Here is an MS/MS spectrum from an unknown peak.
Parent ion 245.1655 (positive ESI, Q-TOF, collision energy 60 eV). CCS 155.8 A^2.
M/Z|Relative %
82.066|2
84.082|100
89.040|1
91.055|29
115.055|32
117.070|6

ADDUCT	[M+H]+
PRECURSOR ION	C15H21N2O+
DIAGNOSTIC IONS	91.055 = benzyl/tropylium, 84.082 = tetrahydropyridinium (piperidine type)
FORMULA	C15H20N2O
RDBE	7
SMILES	O=C(NCC1Cc2ccccc21)C1CCCCN1
